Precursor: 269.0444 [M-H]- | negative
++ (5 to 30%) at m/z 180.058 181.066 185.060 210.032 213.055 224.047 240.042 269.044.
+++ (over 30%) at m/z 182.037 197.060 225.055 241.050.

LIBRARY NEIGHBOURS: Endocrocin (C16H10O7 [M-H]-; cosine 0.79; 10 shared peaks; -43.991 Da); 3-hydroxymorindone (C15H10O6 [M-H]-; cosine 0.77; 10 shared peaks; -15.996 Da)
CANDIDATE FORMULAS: C10H11ClN4O3 (-1.1 ppm), C8H7FN6O4 (+1.5 ppm), C15H10O5 (-4.2 ppm); 19 CHNOPSFCl formulas within 5 ppm
FORMULA: C15H10O5
RDBE: 11
NP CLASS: Polyketides / Polycyclic aromatic polyketides / Anthraquinones and anthrones
SMILES: Cc1cc(O)c2c(c1)C(=O)c1cc(O)cc(O)c1C2=O
NAME: emodin
REPORTED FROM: Senna alata, Cassia javanica, Senna sophera and 125 more
INSTRUMENT: Orbitrap ID-X
COLLISION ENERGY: NCE 60%
